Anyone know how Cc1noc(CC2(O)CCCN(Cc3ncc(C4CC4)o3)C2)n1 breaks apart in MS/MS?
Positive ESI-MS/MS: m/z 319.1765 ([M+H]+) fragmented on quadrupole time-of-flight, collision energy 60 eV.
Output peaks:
112.077 100
96.081 25
122.061 7
110.097 5
94.066 5
80.051 4
126.092 4
108.082 3
81.058 3
79.056 3
84.082 3
83.025 3
82.066 2
77.039 2
111.093 2
